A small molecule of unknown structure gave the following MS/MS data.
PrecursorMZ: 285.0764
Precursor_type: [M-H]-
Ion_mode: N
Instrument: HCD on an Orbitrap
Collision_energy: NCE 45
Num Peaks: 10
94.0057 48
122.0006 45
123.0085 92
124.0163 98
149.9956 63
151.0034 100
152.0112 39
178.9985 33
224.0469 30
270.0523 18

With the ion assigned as [M-H]-, the free molecule has mass 285.0764 + 1.0073 = 286.0837.
Within 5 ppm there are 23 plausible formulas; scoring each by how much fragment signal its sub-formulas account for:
C14H16F2O2S -0.8 ppm, 94%
C16H14O5 -1.6 ppm, 100%
C10H15N4O4P +2.0 ppm, 94%
C9H11FN6O4 +3.8 ppm, 91%
C16H14O5 explains the most fragment signal, so it is taken as the formula (-1.6 ppm, 10 rings plus double bonds).
Fragments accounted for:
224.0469 C14H8O3-, loss of C2H5O2
178.9985 C8H3O5-, loss of C8H10
152.0112 C7H4O4-, loss of C9H9O
151.0034 C7H3O4-, loss of C9H10O
149.9956 C7H2O4-, loss of C9H11O
124.0163 C6H4O3-, loss of C10H9O2
123.0085 C6H3O3-, loss of C10H10O2
122.0006 C6H2O3-, loss of C10H11O2
94.0057 C5H2O2-, loss of C11H11O3
We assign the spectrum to 7-Hydroxy-6-methoxydihydroflavonol, formula C16H14O5, SMILES COc1cc2c(cc1O)OC(c1ccccc1)C(O)C2=O.
npclassifier: Shikimates and Phenylpropanoids; Flavonoids
